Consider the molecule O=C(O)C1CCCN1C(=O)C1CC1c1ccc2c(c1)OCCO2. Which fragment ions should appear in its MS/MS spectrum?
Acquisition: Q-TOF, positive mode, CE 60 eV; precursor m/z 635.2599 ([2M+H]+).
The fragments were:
m/z 147.0435:12 C9H7O2+,159.0452:16 C10H7O2+,160.0551:14,175.0759:28 C11H11O2+,203.0703:100 C12H11O3+
